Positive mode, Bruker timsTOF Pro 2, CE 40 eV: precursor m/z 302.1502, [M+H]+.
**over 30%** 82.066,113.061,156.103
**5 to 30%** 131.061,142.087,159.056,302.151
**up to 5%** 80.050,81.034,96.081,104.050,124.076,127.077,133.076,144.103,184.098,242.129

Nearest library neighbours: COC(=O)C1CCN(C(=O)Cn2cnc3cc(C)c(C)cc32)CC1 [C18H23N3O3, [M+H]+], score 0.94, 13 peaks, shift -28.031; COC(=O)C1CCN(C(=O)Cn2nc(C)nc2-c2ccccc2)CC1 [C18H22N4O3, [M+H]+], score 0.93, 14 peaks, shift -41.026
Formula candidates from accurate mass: C16H19N3O3 (+0.9 ppm), C9H25ClN5O2P (-1.7 ppm), C10H25Cl2N5O (-2.3 ppm), C12H23F3NO2P (+3.6 ppm); 31 CHNOPSFCl formulas within 10 ppm
Chemical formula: C16H19N3O3
Ion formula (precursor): C16H20N3O3+
Structure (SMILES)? COC(=O)C1CCN(C(=O)Cn2cnc3ccccc32)CC1
